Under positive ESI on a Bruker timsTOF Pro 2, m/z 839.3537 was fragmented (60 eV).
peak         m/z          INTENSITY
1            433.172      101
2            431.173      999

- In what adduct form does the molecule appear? [2M+Na]+
- Predicted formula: C19H28N4O4S
- RDBE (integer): 8
